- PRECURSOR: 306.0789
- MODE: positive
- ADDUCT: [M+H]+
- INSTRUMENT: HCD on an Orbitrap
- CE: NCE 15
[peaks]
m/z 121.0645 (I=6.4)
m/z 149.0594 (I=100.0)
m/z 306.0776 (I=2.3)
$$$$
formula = C15H15NO4S
smiles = CCOc1ccccc1C(=O)Nc1ccsc1C(=O)OC
name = methyl 3-[(2-ethoxybenzoyl)amino]-2-thiophenecarboxylate
